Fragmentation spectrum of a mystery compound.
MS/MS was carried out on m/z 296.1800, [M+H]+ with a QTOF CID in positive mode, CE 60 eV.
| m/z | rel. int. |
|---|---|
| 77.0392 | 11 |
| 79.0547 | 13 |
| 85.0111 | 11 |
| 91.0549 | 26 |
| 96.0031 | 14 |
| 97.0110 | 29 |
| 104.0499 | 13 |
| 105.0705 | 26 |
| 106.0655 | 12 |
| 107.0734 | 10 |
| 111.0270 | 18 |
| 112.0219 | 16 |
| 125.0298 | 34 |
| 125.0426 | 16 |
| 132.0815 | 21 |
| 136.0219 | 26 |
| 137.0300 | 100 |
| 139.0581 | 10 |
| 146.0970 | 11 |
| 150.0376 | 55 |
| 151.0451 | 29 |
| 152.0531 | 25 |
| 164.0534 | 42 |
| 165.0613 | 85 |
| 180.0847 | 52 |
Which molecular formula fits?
C15H25N3OS
Index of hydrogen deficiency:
5
Functional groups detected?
amide; tertiary amine; thiazole
Inferred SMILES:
N(C)(C)C(=O)CN(C)Cc1nc2c(s1)CC(C)(C)CC2
